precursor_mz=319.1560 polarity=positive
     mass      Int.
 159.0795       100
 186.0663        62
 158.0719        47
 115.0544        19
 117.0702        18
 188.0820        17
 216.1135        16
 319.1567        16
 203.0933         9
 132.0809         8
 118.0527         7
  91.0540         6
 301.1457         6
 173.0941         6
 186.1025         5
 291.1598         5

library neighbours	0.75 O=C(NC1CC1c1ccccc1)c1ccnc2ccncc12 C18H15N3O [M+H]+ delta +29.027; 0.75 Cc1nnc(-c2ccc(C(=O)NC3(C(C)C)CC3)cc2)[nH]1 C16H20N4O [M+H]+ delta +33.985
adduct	[M+H]+
formula	C19H18N4O
fragments	188.0820 C10H10N3O+; 186.0663 C10H8N3O+; 158.0719 C9H8N3+; 117.0702 C9H9+; 115.0544 C9H7+
groups	amide; benzene ring
smiles	Cc1nnc(-c2ccc(C(=O)NC3(c4ccccc4)CC3)cc2)[nH]1
instrument	Bruker timsTOF Pro 2
collision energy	40 eV
ccs	191.2
